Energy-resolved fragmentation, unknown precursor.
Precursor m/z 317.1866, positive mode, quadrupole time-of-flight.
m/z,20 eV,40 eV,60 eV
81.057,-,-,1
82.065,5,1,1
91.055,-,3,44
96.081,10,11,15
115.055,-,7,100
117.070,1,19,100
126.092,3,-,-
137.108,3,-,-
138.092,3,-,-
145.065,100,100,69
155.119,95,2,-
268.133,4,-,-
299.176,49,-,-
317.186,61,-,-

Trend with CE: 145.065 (C10H9O+) dominant early, 117.070 (C9H9+) dominant late.
- What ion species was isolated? [M+H]+
- Interpreted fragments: 299.176 C18H23N2O2+, 155.119 C8H15N2O+, 145.065 C10H9O+, 117.070 C9H9+, 115.055 C9H7+, 96.081 C6H10N+, 91.055 C7H7+
- Formula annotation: C18H24N2O3
- Report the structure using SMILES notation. CNC(=O)CC1(O)CCCN(C(=O)c2ccc3c(c2)CCC3)C1
